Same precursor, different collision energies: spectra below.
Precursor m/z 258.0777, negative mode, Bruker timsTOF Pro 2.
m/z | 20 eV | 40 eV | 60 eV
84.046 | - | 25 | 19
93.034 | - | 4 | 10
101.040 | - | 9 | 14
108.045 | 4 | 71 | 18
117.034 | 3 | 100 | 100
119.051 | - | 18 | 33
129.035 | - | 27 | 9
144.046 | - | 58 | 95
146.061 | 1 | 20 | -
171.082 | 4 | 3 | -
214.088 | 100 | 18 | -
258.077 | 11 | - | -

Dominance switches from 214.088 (C13H12NO2-) to 117.034 (C8H5O-) across the collision energy range.
- Ion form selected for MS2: [M-H]-
- Provide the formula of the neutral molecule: C14H13NO4
- Resolved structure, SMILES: O=C(O)C1(C(=O)NCc2cc3ccccc3o2)CC1
